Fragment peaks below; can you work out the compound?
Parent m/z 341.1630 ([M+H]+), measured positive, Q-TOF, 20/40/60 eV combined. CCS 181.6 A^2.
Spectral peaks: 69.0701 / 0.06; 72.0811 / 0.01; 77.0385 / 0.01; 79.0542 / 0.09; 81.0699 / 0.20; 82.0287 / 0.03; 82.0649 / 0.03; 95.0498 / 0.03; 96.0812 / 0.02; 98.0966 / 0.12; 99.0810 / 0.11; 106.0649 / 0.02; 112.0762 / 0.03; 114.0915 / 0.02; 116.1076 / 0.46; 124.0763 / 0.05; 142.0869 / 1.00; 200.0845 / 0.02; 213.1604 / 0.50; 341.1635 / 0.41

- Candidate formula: C17H25ClN2O3
- Top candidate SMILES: CCC(CNC(=O)N1CCC(CO)CC1)Oc1ccccc1Cl
